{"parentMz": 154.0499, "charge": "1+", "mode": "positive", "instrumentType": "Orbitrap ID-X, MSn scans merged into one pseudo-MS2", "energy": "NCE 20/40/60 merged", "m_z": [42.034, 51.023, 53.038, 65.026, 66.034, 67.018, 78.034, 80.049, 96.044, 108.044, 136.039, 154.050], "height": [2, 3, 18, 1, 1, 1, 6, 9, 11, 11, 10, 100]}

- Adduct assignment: [M+H]+
- Monoisotopic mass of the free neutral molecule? 153.0426
- Formulas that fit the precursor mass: C7H7NO3 (+0.2 ppm), C5H9F2NS (+1.6 ppm)
- Determine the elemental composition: C7H7NO3
- Which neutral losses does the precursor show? H2O (water) to 136.039, CH2O2 (formic acid (or H2O + CO)) to 108.044
- Structural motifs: carboxylic acid; pyridine
- Enter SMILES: Cn1cccc(C(=O)O)c1=O
- What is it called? 1-methyl-2-oxo-1,2-dihydropyridine-3-carboxylic acid
